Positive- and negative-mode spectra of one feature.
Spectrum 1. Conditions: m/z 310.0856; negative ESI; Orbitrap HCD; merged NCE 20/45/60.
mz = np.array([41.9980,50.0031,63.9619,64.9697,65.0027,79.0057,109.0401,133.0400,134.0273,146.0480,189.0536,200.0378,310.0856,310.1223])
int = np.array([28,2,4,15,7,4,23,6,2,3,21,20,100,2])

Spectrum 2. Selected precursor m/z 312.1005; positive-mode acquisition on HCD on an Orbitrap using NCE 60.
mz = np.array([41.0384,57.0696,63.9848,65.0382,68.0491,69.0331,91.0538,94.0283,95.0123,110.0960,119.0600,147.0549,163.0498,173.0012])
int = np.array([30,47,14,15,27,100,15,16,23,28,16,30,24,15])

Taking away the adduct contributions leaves 311.0929 from 310.0856 as [M-H]-, 311.0932 from 312.1005 as [M+H]+.
Question: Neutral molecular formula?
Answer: C13H17N3O4S
Question: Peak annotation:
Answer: from the [M+H]+ precursor, 163.0498 C8H7N2O2+; 147.0549 C8H7N2O+; 69.0331 C4H5O+; 57.0696 C4H9+; 41.0384 C3H5+
Question: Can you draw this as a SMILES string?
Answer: CC(C)CNS(=O)(=O)c1ccc(-c2nnc(C3CC3)o2)o1
Question: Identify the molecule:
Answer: 5-(5-CYCLOPROPYL-1,3,4-OXADIAZOL-2-YL)-N-(2-METHYLPROPYL)FURAN-2-SULFONAMIDE
